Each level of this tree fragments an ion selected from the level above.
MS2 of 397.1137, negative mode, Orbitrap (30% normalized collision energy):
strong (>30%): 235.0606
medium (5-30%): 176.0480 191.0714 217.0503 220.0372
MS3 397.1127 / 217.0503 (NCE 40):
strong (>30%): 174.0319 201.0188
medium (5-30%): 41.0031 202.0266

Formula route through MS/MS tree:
C18H21O10-, minus C6H12O6 gives C12H9O4-
PRECURSOR_TYPE: [M-H]-
Which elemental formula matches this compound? C18H22O10
Q: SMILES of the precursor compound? COc1c(OC2OC(CO)C(O)C(O)C2O)c(CCC(=O)O)cc2ccoc12
What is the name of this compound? Cnidioside B
